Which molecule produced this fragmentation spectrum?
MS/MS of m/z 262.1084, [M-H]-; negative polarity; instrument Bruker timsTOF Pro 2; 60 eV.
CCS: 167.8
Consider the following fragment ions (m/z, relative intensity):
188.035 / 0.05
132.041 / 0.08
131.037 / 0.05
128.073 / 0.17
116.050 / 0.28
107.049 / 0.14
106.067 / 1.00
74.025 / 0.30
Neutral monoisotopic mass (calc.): 263.1158. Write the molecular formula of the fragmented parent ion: C14H16NO4-. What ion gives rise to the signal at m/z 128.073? C6H10NO2-. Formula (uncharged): C14H17NO4. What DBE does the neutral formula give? 7. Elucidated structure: Cc1ccc(C(=O)O)cc1NC(=O)COCC1CC1.
